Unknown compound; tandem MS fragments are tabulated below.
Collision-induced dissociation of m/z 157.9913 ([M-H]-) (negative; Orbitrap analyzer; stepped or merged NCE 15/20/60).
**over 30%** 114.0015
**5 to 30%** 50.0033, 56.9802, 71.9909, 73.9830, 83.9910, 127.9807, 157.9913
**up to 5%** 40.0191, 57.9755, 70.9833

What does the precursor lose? CH2O (formaldehyde) to 127.9807; CO2 (carbon dioxide) to 114.0015. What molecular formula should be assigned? C5H5NO3S. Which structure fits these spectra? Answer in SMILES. O=C(O)c1csc(CO)n1.
